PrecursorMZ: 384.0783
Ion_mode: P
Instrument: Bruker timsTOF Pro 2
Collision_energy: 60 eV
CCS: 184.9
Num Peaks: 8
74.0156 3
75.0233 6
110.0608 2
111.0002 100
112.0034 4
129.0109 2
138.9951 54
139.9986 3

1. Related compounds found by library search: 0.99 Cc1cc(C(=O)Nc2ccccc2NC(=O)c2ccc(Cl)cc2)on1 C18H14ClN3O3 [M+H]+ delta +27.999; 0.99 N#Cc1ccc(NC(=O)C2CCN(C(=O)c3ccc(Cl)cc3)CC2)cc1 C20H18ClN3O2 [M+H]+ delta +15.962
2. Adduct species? [M+H]+
3. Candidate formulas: C16H18ClN3O4S (+1.0 ppm), C11H16Cl2F5N5 (+1.9 ppm), C16H12F3N3O5 (-4.9 ppm), C9H18ClF3N5O4P (-7.0 ppm), C9H18Cl2F3N7S (+9.6 ppm); 170 CHNOPSFCl formulas within 10 ppm
4. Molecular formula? C16H18ClN3O4S
5. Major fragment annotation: 138.9951 C7H4ClO+; 111.0002 C6H4Cl+; 75.0233 C6H3+; 74.0156 C6H2+
6. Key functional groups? amide, sulfonamide, benzene ring, aryl chloride
7. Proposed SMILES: CCc1cc(CNS(=O)(=O)C2CN(C(=O)c3cccc(Cl)c3)C2)on1
